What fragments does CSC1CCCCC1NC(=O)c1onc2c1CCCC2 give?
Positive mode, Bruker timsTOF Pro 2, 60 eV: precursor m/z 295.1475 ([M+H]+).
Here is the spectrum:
m/z 81.0697(100) C6H9+,79.0543(68) C6H7+,77.0386(14) C6H5+,80.0134(8) C4H2NO+,87.0263(7) C4H7S+,150.0552(3) C8H8NO2+
Collision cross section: 170.2
